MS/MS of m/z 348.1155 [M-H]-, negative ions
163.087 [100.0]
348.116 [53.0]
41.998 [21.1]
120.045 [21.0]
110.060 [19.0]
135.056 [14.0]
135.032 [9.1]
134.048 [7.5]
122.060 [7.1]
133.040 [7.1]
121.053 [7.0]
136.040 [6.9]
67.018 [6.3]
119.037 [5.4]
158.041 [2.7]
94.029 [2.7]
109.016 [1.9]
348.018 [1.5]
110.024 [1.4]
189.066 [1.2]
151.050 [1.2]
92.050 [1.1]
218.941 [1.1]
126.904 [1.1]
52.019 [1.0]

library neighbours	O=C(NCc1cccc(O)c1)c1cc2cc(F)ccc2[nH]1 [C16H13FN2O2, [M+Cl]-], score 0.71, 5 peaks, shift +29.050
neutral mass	349.1238
formula	C17H17F2N3O3
fragments	163.087 C9H11N2O-; 120.045 C7H6NO-; 41.998 CNO-
diagnostic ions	41.998 = cyanate
groups	amide; benzene ring
smiles	CC(C(=O)Nc1cccc(OC(F)F)c1)n1nc2c(cc1=O)CCC2
instrument	Orbitrap ID-X
collision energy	NCE 20/30/60 merged
